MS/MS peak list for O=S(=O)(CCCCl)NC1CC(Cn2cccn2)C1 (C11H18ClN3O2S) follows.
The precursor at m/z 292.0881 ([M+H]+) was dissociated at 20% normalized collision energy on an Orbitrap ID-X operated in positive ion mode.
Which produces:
292.088|100 224.051|4 170.004|4 158.003|5 135.091|71 84.081|12 81.044|3 69.044|29 67.054|29
